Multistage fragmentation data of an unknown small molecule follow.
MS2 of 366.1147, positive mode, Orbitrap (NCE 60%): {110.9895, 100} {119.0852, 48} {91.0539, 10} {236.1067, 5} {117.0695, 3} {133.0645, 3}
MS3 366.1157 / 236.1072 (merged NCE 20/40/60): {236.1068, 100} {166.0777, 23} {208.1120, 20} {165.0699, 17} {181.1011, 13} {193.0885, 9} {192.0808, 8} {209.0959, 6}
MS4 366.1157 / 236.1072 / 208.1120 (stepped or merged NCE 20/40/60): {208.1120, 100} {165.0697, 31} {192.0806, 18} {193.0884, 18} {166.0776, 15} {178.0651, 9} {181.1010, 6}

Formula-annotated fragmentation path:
C21H20NO3S+, minus C5H6O2S gives C16H14NO+, minus CO gives C15H14N+
adduct	[M+H]+
formula	C21H19NO3S
smiles	Cc1ccc(C(=O)COc2cccc(NC(=O)c3cccs3)c2)cc1C
